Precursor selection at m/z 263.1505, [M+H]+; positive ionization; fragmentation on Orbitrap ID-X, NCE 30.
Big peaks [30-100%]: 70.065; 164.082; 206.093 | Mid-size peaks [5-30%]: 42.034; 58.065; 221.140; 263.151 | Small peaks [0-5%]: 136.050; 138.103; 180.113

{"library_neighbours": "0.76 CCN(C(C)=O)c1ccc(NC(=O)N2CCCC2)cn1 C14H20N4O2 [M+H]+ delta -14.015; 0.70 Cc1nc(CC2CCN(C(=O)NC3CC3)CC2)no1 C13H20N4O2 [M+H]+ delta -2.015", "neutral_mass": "262.1430", "formula": "C13H18N4O2", "precursor_ion": "C13H19N4O2+", "smiles": "CCN(C(C)=O)c1ccc(NC(=O)NC2CC2)cn1"}
